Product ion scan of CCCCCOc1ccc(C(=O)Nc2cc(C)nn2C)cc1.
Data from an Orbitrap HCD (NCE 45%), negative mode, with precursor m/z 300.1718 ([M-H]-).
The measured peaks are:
41.9980 (308) (CNO-)
93.0340 (306) (C6H5O-)
95.0482 (73) (C4H5N3-)
108.0561 (47) (C5H6N3-)
185.0711 (689) (C11H9N2O-)
187.0504 (87)
188.0582 (236)
213.0660 (87) (C12H9N2O2-)
228.0770 (1000) (C12H10N3O2-)
229.0846 (779) (C12H11N3O2-)
300.1708 (156) (C17H22N3O2-)
